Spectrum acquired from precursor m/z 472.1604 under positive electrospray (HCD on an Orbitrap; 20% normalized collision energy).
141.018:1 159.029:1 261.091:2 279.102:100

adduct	[M+NH4]+
formula	C24H22O9
fragments	279.102 C18H15O3+
class	Benzenoids > Benzene and substituted derivatives > Terphenyls
smiles	O=C(O)C1OC(Oc2c(-c3ccccc3)cc(O)c(-c3ccccc3)c2O)C(O)C(O)C1O
name	Echoside C
